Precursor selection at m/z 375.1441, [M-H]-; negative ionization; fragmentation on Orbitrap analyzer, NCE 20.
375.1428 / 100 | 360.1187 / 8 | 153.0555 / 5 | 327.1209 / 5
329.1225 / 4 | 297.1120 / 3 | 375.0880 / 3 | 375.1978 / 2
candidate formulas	C20H24O7 (-2.2 ppm), C11H26F2N6O2S2 (-3.4 ppm), C24H24O2S (+4.5 ppm); 56 CHNOPSFCl formulas within 5 ppm
formula	C20H24O7
fragments	360.1187 C19H20O7-; 327.1209 C19H19O5-; 297.1120 C18H17O4-; 153.0555 C8H9O3-
rdbe	9
class	9,9p-dihydroxyaryltetralin lignans
np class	Shikimates and Phenylpropanoids > Lignans > Arylnaphthalene and aryltetralin lignans
groups	phenol; alcohol; methoxy; benzene ring
name	Cycloolivil
smiles	COc1cc(C2c3cc(O)c(OC)cc3CC(O)(CO)C2CO)ccc1O
reported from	Cerbera manghas, Olea capensis, Stereospermum kunthianum and 10 more
